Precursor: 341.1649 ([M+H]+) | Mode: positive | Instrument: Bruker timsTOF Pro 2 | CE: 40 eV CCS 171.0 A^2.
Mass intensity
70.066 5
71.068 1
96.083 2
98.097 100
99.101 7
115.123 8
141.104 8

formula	C15H24N4O3S
smiles	CN1CCCC(NC(=O)NCCc2ccc(S(N)(=O)=O)cc2)C1
